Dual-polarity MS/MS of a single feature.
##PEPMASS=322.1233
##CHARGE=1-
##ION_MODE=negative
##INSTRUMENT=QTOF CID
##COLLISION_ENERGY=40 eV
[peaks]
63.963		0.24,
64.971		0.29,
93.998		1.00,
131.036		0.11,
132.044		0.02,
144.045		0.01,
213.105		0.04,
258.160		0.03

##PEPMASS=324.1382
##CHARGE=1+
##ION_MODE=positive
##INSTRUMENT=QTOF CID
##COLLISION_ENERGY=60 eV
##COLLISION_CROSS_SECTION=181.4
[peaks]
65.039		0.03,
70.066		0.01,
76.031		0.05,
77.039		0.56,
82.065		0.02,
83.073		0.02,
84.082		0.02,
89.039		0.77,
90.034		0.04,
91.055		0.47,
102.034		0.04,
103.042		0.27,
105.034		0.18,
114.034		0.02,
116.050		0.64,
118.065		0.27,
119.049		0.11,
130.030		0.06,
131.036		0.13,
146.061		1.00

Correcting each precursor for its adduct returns 323.1306 from 322.1233 as [M-H]-, 323.1309 from 324.1382 as [M+H]+.
From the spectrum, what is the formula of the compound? C15H21N3O3S. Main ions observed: from the [M+H]+ precursor, 146.061 C9H8NO+; 116.050 C8H6N+; 91.055 C7H7+; 89.039 C7H5+; 77.039 C6H5+. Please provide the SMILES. CNS(=O)(=O)C1CCCN(Cc2ccc(C#N)c(OC)c2)C1.
